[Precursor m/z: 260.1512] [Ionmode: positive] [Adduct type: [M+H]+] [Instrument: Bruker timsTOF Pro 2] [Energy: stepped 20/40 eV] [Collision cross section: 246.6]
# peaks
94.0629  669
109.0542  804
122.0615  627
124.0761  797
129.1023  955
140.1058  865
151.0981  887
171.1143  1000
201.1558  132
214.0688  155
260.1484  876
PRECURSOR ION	C13H18N5O+
FORMULA	C13H17N5O
GROUPS	tertiary amine; pyrrolidine
SMILES	c1nnc(C2CCN(Cc3cnc(C4CC4)o3)C2)[nH]1
